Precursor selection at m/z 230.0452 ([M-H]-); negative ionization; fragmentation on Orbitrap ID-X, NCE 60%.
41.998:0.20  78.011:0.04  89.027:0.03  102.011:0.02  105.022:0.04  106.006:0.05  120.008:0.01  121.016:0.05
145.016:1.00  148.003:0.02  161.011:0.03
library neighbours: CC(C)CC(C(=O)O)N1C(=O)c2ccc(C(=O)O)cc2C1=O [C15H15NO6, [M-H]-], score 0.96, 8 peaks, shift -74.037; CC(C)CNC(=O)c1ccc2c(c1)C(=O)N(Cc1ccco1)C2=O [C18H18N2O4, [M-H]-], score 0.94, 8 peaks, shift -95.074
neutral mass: 231.0532
candidate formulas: C7H10ClN5O2 (+0.8 ppm), C10H11F2NOS (-2.0 ppm), C7H9F4NO3 (+2.7 ppm), C12H9NO4 (-2.9 ppm); 6 CHNOPSFCl formulas within 5 ppm
formula: C12H9NO4
precursor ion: C12H8NO4-
fragments: 145.016 C8H3NO2-, 41.998 CNO-
smiles: C=CCN1C(=O)c2ccc(C(=O)O)cc2C1=O
